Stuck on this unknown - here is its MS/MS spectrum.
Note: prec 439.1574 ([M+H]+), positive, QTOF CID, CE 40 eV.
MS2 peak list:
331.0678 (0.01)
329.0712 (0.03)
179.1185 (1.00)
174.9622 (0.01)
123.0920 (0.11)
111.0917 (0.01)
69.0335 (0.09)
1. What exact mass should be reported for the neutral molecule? 438.1492
2. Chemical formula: C20H27ClN4O3S
3. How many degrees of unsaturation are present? 9
4. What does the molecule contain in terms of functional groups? amide; sulfonamide; benzene ring; piperazine; pyrazole; aryl chloride
5. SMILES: Cc1nn(CC(C)C(=O)N2CCN(S(=O)(=O)c3ccc(Cl)cc3)CC2)c(C)c1C
6. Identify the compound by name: 1-[4-(4-chlorobenzenesulfonyl)piperazin-1-yl]-2-methyl-3-(3,4,5-trimethyl-1H-pyrazol-1-yl)propan-1-one
